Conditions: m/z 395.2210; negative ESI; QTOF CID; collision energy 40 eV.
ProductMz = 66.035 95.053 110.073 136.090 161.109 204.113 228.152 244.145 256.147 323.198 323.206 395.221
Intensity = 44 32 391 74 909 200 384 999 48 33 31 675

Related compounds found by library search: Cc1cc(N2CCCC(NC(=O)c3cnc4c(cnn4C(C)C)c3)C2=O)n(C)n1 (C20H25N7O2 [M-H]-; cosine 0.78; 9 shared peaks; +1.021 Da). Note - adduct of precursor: [M-H]-. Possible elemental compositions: C21H28N6O2 (+2.3 ppm), C18H29F5N4 (-7.5 ppm), C22H37O2PS (+7.8 ppm); 56 CHNOPSFCl formulas within 10 ppm. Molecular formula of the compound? C21H28N6O2. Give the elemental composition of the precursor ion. C21H27N6O2-. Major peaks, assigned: 256.147 C15H18N3O-; 244.145 C14H18N3O-; 228.152 C14H18N3-; 204.113 C11H14N3O-; 161.109 C10H13N2-; 136.090 C7H10N3-; 110.073 C5H8N3-; 66.035 C4H4N-. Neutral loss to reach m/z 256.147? C6H9N3O. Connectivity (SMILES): n1ccc(C(=O)NC2CCCN(c3cc(C)nn3C)C2=O)cc1N1CCC(C)C1.
